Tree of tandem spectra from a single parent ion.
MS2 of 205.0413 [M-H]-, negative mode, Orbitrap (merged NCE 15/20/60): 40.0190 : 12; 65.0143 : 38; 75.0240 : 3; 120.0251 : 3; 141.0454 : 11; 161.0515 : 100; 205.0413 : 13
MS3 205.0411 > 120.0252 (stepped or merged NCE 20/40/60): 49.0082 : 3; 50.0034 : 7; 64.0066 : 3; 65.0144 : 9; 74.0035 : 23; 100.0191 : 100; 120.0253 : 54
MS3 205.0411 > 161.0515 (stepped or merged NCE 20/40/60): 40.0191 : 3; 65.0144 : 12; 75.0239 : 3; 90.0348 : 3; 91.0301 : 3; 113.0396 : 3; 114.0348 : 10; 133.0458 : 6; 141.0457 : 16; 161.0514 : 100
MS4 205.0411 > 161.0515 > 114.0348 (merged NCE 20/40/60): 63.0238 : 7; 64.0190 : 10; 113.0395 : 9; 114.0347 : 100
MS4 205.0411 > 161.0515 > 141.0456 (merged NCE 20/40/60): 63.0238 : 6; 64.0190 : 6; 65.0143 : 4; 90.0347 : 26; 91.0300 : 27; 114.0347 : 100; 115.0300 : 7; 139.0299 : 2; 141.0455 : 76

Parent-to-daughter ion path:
C10H6FN2O2- -(CO2)-> C9H6FN2- -(CH2FN)-> C8H4N-
C10H6FN2O2- -(CO2)-> C9H6FN2- -(FH)-> C9H5N2-
Question: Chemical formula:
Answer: C10H7FN2O2
Question: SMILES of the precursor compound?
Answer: OC(=O)c1cc(-c2ccccc2F)n[nH]1
